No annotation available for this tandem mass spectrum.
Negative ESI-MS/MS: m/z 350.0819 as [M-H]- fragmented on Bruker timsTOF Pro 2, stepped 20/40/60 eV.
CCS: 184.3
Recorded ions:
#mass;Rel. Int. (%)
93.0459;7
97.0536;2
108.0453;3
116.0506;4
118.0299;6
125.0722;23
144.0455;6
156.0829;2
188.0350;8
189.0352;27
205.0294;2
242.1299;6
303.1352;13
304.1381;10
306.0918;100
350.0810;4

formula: C15H17N3O5S
groups: carboxylic acid; methoxy; aniline nitrogen; sulfonamide; benzene ring; pyrazole
smiles: COCCn1cc(S(=O)(=O)N2CCc3cccc(C(=O)O)c32)cn1
